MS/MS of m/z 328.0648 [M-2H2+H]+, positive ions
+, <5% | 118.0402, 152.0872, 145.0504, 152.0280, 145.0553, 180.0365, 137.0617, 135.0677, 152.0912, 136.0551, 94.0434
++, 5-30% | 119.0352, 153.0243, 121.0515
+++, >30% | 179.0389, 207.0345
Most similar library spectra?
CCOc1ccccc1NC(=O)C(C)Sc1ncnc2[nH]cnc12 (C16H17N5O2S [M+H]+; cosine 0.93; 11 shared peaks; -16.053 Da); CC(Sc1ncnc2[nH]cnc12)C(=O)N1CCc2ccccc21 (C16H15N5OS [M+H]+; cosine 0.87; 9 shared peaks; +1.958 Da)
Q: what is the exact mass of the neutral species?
331.0903
Which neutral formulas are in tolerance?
C15H14FN5OS (-4.5 ppm), C9H21N3O6S2 (+5.0 ppm), C11H18N5O3PS (+6.1 ppm), C17H18ClN3S (-6.6 ppm); 66 CHNOPSFCl formulas within 10 ppm
Neutral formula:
C15H14FN5OS
Tentative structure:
Cc1ccc(F)cc1NC(=O)C(C)Sc1ncnc2[nH]cnc12
Instrument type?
Bruker timsTOF Pro 2
Energy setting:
stepped 20/40/60 eV
